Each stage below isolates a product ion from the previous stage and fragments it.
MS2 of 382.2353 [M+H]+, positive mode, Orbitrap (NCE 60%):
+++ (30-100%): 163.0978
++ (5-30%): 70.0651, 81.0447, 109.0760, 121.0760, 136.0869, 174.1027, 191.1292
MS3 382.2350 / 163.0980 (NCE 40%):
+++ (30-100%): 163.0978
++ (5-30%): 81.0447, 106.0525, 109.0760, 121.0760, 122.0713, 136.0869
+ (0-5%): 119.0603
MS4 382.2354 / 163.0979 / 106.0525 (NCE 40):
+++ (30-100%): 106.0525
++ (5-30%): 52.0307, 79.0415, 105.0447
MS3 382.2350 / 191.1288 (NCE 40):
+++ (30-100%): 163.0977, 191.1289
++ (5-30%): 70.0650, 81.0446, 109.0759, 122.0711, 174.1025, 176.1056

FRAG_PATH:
C20H28N7O+, minus C12H17N3O gives C8H11N4+, minus C2H5N2 gives C6H6N2+
C20H28N7O+, minus C10H13N3O gives C10H15N4+
{"formula": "C20H27N7O", "smiles": "Cc1nc(C(=O)N2CCn3nc(C4CC4)cc3C2)nc(N2CCC(N)C2)c1C"}
